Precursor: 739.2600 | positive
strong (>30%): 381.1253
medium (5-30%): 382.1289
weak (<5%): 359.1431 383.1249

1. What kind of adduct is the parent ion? [2M+Na]+
2. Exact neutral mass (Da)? 358.1351
3. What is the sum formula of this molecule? C19H22N2O3S
4. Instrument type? Bruker timsTOF Pro 2
5. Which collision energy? 20 eV
6. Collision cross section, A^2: 267.3
